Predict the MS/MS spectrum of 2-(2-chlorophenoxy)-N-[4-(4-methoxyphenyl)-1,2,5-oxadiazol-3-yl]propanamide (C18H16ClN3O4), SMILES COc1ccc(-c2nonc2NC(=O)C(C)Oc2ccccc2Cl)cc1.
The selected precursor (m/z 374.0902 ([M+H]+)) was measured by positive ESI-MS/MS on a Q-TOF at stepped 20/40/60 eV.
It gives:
218.0933 (999, C11H12N3O2+), 217.0977 (997), 133.0526 (952), 155.0264 (727, C8H8ClO+), 147.0809 (660), 159.0556 (518, C9H7N2O+), 91.0543 (345, C7H7+), 150.0556 (304, C8H8NO2+)
Ion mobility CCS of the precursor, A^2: 181.7
